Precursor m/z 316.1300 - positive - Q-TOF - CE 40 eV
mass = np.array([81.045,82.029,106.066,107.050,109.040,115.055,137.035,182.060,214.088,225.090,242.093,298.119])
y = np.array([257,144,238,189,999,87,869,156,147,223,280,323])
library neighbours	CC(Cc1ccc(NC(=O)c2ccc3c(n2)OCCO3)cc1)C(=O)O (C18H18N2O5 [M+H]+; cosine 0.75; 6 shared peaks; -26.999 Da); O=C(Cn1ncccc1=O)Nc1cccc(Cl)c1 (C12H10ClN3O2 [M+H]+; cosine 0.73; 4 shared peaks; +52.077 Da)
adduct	[M+H]+
candidate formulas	C11H20F3N3O2S (-0.3 ppm), C16H17N3O4 (+2.6 ppm), C13H21N3O4S (-8.1 ppm), C13H27ClFNS2 (-9.6 ppm); 43 CHNOPSFCl formulas within 10 ppm
formula	C16H17N3O4
precursor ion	C16H18N3O4+
fragments	298.119 C16H16N3O3+, 242.093 C13H12N3O2+, 137.035 C6H5N2O2+, 109.040 C5H5N2O+, 81.045 C4H5N2+
neutral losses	H2O (water) to 298.119
smiles	COc1ccc(C(=O)Nc2ccc(CC(C)C(=O)O)cc2)nn1
